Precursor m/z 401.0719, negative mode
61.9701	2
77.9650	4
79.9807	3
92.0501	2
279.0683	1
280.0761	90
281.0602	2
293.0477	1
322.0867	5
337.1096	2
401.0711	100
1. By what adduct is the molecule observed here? [M-H]-
2. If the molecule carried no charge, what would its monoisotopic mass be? 402.0805
3. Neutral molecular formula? C20H19ClN2O3S
4. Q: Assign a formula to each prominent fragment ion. 79.9807 H2NO2S-, 77.9650 NO2S-
5. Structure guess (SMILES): CCC(=O)c1cc(-c2ccc(Cl)cc2)n(-c2ccc(S(N)(=O)=O)cc2)c1C
6. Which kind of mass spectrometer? Orbitrap ID-X
7. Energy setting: merged NCE 20/45/60
